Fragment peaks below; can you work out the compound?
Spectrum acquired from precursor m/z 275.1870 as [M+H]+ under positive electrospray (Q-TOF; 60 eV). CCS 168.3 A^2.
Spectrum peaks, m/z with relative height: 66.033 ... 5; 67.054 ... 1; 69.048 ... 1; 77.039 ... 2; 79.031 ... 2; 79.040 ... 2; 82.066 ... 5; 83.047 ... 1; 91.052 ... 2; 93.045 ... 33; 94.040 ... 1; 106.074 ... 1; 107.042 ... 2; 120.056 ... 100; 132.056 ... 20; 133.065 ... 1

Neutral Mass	274.1794
Fragments	132.056 C7H6N3+; 120.056 C6H6N3+; 82.066 C5H8N+; 66.033 C4H4N+
Formula	C15H22N4O
Smiles	CC(C)C1OCCC1CNCc1cnc2cnccn12
